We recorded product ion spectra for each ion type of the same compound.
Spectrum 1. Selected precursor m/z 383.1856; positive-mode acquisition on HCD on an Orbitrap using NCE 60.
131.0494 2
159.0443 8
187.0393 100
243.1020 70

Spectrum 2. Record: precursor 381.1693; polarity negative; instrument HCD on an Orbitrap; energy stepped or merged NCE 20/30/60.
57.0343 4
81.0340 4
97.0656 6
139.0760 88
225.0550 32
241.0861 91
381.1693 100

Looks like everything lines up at 382.1783 from 383.1856 as [M+H]+, 382.1766 from 381.1693 as [M-H]- neutral.
- Molecular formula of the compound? C23H26O5
- Fragment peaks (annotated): from the [M-H]- precursor, 241.0861 C15H13O3-, 225.0550 C14H9O3-, 139.0760 C8H11O2-, 97.0656 C6H9O-, 57.0343 C3H5O-
- Putative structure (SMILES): CC1(C)CC(=O)C2=C(C1)OC1=C(C(=O)CC(C)(C)C1)C2c1ccc(O)cc1O
